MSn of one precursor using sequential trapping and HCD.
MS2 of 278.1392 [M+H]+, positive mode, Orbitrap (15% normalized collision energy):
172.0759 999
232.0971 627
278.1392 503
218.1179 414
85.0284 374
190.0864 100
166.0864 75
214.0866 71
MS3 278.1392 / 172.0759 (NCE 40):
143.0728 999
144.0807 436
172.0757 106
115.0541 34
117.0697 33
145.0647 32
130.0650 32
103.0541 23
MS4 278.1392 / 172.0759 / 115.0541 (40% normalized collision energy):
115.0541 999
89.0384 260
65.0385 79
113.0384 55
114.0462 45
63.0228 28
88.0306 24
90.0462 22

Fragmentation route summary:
C15H20NO4+, minus C4H10O3 gives C11H10NO+, minus C2H3NO gives C9H7+
Formula	C15H19NO4
Smiles	CCOC1CC1C(=O)Nc1ccc(CCC(=O)O)cc1
